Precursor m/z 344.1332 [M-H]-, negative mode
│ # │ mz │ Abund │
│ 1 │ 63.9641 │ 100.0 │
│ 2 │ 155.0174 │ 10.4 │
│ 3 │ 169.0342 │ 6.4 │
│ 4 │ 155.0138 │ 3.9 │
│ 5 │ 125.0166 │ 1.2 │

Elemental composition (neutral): C19H23NO3S. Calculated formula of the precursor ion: C19H22NO3S-. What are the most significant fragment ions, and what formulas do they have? 169.0342 C8H9O2S-; 155.0174 C7H7O2S-; 63.9641 O2S-. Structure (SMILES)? CC(C)(C(=O)NCCS(=O)(=O)Cc1ccccc1)c1ccccc1. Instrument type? Bruker timsTOF Pro 2. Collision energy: 40 eV. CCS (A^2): 181.4.
